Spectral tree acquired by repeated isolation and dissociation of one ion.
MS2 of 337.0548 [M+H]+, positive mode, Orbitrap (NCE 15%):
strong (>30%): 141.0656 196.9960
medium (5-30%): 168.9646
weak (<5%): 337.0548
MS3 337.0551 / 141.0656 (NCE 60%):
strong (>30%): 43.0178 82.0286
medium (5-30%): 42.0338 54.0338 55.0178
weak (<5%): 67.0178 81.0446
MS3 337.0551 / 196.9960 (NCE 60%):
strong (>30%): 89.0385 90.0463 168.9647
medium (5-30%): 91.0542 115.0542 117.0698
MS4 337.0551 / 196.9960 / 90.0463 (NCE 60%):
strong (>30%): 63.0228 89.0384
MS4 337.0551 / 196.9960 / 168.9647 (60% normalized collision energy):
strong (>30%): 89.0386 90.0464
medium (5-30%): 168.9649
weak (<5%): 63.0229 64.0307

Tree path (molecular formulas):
C15H18BrN2O2+, minus C9H9Br gives C6H9N2O2+
C15H18BrN2O2+, minus C6H8N2O2 gives C9H10Br+, minus C2H4 gives C7H6Br+
Assigned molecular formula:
C15H17BrN2O2
Proposed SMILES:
Cc1noc(C)c1C(=O)NC(C)(C)c1ccccc1Br
